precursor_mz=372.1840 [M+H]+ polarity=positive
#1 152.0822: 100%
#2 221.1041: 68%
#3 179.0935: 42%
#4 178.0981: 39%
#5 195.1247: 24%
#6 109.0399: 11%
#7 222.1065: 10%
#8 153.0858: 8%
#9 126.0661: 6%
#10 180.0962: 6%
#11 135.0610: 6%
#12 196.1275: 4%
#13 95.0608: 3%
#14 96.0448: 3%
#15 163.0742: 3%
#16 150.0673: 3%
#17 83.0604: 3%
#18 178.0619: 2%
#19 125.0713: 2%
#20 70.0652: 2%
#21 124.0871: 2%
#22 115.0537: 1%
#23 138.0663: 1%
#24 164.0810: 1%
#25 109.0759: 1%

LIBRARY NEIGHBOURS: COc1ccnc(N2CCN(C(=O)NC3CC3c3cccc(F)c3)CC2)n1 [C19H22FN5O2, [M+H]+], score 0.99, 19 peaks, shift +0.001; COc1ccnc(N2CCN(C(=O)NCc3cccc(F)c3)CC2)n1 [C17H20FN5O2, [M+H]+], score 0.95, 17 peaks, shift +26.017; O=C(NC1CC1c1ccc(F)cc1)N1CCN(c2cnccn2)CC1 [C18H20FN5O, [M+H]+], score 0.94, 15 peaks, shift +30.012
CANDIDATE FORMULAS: C13H28Cl2FN7 (0.0 ppm), C10H24F2N9O2P (+2.3 ppm), C19H22FN5O2 (+2.6 ppm), C14H20F3N9 (-7.1 ppm), C18H30ClN3OS (-8.3 ppm); 55 CHNOPSFCl formulas within 10 ppm
FORMULA: C19H22FN5O2
FRAGMENTS: 221.1041 C10H13N4O2+, 152.0822 C7H10N3O+, 135.0610 C9H8F+, 126.0661 C5H8N3O+, 109.0399 C5H5N2O+, 96.0448 C5H6NO+, 95.0608 C5H7N2+
GROUPS: methoxy; urea; benzene ring; piperazine; pyrimidine; aryl fluoride
NAME: N-[(1R,2S)-2-(4-fluorophenyl)cyclopropyl]-4-(4-methoxypyrimidin-2-yl)piperazine-1-carboxamide
SMILES: COc1ccnc(N2CCN(C(=O)NC3CC3c3ccc(F)cc3)CC2)n1
INSTRUMENT: Bruker timsTOF Pro 2
COLLISION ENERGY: 40 eV
CCS: 181.2
